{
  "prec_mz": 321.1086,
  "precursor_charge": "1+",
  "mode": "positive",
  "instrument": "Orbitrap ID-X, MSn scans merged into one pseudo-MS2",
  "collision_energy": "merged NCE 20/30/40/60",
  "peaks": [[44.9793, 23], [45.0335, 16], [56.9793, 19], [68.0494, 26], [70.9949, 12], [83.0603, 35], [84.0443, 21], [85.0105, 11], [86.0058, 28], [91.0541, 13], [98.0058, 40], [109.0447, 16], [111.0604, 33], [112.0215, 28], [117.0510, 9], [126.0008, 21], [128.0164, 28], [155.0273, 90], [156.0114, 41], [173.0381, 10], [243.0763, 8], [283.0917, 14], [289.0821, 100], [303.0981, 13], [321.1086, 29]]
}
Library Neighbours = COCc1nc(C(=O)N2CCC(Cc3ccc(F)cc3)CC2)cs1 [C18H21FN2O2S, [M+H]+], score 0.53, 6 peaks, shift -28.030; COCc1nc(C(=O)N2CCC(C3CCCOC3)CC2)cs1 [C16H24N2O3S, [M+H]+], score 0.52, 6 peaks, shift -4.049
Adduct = [M+H]+
Formula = C13H18F2N2O3S
Precursor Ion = C13H19F2N2O3S+
Fragments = 289.0821 C12H15F2N2O2S+, 156.0114 C6H6NO2S+, 155.0273 C6H7N2OS+
Smiles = COCc1ncc(C(=O)NCC2(O)CCC(F)(F)CC2)s1
